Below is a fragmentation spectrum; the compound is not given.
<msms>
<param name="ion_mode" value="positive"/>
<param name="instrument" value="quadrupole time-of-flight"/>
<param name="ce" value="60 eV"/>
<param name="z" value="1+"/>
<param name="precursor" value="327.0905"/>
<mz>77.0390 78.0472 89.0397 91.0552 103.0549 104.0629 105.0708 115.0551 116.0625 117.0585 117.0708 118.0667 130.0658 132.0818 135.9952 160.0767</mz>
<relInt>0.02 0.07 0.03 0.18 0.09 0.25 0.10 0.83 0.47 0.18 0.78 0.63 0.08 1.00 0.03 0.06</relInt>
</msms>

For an [M+H]+ ion, the uncharged species has mass 327.0905 - 1.0073 = 326.0832 Da.
Elemental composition C18H15ClN2O2 (+3.1 ppm, RDBE 12), picked from 80 formulas within 10 ppm.
Taking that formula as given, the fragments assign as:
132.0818 C9H10N+, loss of C9H6ClNO2
118.0667 C8H8N+, loss of C10H8ClNO2
117.0708 C9H9+, loss of C9H7ClN2O2
116.0625 C9H8+, loss of C9H8ClN2O2
115.0551 C9H7+, loss of C9H9ClN2O2
Bond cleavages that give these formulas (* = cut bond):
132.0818 *N1CCc2ccccc2C1
117.0708 *CCc1ccccc1C*
116.0625 *CCc1ccccc1C*
115.0551 *CCc1ccccc1C*
The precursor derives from 3-chloro-4-[2-oxo-2-(1,2,3,4-tetrahydroisoquinolin-2-yl)ethoxy]benzonitrile (C18H15ClN2O2), SMILES N#Cc1ccc(OCC(=O)N2CCc3ccccc3C2)c(Cl)c1.
